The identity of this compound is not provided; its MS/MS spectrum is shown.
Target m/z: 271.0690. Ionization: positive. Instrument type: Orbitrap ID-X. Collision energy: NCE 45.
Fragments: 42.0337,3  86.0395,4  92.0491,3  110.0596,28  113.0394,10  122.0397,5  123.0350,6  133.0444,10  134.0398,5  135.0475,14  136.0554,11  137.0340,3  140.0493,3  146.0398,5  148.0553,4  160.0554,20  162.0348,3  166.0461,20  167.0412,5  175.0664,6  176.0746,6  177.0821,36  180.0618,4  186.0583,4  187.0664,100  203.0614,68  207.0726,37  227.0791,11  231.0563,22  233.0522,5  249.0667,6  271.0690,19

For [M+H]+ the neutral molecule weighs 271.0690 - 1.0073 = 270.0617.
Within 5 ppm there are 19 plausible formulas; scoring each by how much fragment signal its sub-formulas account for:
C12H9F3N2O2 +0.4 ppm, 94%
C13H13F2O2P -1.5 ppm, 70%
C7H10ClF3N6 +3.6 ppm, 80%
C9H16ClFN2O2S +4.5 ppm, 78%
C15H8F2N2O +4.6 ppm, 83%
For C12H9F3N2O2, m/z 177.0821 corresponds to C10H10FN2+; C15H8F2N2O offers no such fragment.
The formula C12H9F3N2O2 best accounts for the observed fragments, at +0.4 ppm and RDBE 8.
Fragment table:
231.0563 C12H8FN2O2+, loss of F2H2
207.0726 C11H9F2N2+, loss of CHFO2
203.0614 C11H8FN2O+, loss of CH2F2O
187.0664 C11H8FN2+, loss of CH2F2O2
177.0821 C10H10FN2+, loss of C2F2O2
The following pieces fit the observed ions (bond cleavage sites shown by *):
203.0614 *C(=O)c1c(C)nn(-c2cccc(F)c2)c1*
177.0821 *c1c(C)nn(-c2cccc(F)c2)c1*
The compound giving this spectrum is 5-(difluoromethyl)-1-(3-fluorophenyl)-3-methyl-1H-pyrazole-4-carboxylic acid, C12H9F3N2O2, SMILES Cc1nn(-c2cccc(F)c2)c(C(F)F)c1C(=O)O.
